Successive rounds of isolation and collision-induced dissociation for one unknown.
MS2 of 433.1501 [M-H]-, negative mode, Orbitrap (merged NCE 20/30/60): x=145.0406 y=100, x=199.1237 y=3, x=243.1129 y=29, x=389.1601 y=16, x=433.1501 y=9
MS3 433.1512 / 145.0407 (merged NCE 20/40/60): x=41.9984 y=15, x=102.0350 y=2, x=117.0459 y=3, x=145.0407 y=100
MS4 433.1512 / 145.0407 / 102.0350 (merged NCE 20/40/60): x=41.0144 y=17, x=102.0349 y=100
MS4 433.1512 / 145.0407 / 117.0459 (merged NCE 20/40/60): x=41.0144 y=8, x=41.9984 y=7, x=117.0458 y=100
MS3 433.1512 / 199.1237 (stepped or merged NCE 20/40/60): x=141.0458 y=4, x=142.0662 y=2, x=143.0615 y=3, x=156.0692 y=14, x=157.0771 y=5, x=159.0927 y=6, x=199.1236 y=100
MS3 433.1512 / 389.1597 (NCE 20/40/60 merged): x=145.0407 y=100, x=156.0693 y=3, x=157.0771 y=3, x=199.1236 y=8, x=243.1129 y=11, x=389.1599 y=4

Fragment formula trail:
C23H21N4O5-, minus C15H16N2O4 gives C8H5N2O-, minus CHNO gives C7H4N-
C23H21N4O5-, minus C15H16N2O4 gives C8H5N2O-, minus CO gives C7H5N2-
C23H21N4O5-, minus C10H6N2O5 gives C13H15N2-
C23H21N4O5-, minus CO2 gives C22H21N4O3-
1. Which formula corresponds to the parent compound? C23H22N4O5
2. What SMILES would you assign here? CC1(C)NC2N(C1=O)c1ccccc1C2(O)CC(C(=O)O)n1cnc2ccccc2c1=O
3. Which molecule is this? Tryptoquivaline Q
